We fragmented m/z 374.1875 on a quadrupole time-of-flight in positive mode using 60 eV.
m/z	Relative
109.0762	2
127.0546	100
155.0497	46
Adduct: [M+H]+
Neutral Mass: 373.1790
Precursor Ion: C23H24N3O2+
Formula: C23H23N3O2
Groups: amide; benzene ring; pyridine; piperidine
Smiles: Cc1ccc(NC(=O)C2CCCN(C(=O)c3ccc4ccccc4c3)C2)nc1
Name: N-(5-methylpyridin-2-yl)-1-(naphthalene-2-carbonyl)piperidine-3-carboxamide
